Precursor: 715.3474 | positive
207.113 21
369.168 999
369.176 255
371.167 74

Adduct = [2M+Na]+
Neutral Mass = 346.1794
Formula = C21H22N4O
Precursor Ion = C42H44N8NaO2+
Instrument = Bruker timsTOF Pro 2
Collision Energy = 20 eV
